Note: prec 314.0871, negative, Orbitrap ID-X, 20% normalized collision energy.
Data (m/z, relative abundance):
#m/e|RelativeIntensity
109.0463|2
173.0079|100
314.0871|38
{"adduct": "[M-H]-", "formula": "C14H18FNO4S", "smiles": "Cc1cc(F)ccc1S(=O)(=O)N1CCC(C)CC1C(=O)O"}
